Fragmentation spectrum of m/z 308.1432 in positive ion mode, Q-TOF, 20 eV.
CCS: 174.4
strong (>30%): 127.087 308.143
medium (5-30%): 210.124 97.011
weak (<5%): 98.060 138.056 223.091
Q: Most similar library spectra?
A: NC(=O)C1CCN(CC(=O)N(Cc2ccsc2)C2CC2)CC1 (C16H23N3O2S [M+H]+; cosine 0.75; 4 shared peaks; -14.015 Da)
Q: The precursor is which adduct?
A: [M+H]+
Q: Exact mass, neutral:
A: 307.1354
Q: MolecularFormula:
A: C15H21N3O2S
Q: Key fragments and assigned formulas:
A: 210.124 C10H16N3O2+; 127.087 C6H11N2O+; 97.011 C5H5S+
Q: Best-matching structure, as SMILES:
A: NC(=O)C1CCN(CC(=O)N(Cc2ccsc2)C2CC2)C1
Q: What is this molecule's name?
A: 1-({cyclopropyl[(thiophen-3-yl)methyl]carbamoyl}methyl)pyrrolidine-3-carboxamide
